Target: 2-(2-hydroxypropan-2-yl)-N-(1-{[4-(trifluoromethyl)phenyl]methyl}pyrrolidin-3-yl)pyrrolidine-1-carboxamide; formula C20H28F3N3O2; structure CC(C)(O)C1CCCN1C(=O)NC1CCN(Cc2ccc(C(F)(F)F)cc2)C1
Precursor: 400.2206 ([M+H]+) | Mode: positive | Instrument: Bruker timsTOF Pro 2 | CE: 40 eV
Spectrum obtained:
95.0861   4,
110.0972   3,
111.0560   3,
112.1130   43,
130.1233   10,
138.0922   20,
156.1028   4,
159.0425   40,
228.0998   9,
243.0747   8,
245.1261   2,
271.1058   100,
382.2095   6
Ion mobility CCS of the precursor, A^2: 195.9
